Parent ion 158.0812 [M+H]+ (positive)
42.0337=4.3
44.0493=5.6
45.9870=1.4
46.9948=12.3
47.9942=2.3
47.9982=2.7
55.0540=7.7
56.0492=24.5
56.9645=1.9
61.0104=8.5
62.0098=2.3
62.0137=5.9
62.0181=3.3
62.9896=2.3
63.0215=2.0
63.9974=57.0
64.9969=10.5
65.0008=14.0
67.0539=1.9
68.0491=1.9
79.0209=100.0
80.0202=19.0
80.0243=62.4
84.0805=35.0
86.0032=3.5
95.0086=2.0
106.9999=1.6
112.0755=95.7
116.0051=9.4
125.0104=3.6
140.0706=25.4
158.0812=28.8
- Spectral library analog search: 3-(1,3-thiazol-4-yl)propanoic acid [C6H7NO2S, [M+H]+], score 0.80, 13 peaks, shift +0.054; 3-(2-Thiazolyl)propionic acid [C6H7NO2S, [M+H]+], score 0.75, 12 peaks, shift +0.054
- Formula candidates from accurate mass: C7H11NO3 (+0.2 ppm)
- Which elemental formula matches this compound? C7H11NO3
- Major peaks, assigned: 140.0706 C7H10NO2+, 112.0755 C6H10NO+, 84.0805 C5H10N+
- Rings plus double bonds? 3
- Proposed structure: O=C(O)CN1CCCCC1=O
- Identified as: (2-oxopiperidin-1-yl)acetic acid
- Instrument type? Orbitrap ID-X
- Energy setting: stepped or merged NCE 15/20/60
